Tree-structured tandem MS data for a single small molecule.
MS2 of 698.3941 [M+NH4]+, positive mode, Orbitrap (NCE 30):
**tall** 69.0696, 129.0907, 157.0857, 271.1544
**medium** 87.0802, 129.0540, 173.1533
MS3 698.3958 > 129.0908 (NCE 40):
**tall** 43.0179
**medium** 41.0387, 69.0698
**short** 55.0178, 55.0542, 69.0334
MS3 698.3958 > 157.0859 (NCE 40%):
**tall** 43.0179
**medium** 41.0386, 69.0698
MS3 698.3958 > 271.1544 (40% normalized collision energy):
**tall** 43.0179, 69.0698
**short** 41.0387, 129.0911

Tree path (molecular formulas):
C32H60NO15+ -(C25H47NO13)-> C7H13O2+
C32H60NO15+ -(C24H47NO12)-> C8H13O3+
C32H60NO15+ -(C18H37NO10)-> C14H23O5+
What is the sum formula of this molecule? C32H56O15. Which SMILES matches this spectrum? CCC(C)C(OC(C)=O)C(=O)OC(C(=O)OC(C(=O)OC(C(=O)OCC(O)C(O)C(O)C(O)CO)C(C)CC)C(C)CC)C(C)CC.
